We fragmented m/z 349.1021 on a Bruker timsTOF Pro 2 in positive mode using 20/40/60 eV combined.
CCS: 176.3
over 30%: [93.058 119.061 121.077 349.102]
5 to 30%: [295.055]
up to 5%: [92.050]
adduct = [M+H]+
neutral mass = 348.0944
precursor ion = C17H18FN2O3S+
fragments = 295.055 C13H12FN2O3S+
formula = C17H17FN2O3S
rdbe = 10
groups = aniline nitrogen, sulfonamide, benzene ring, pyridine, aryl fluoride
smiles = O=S(=O)(c1cc(F)ccc1OCC1CC1)N1CCc2cnccc21
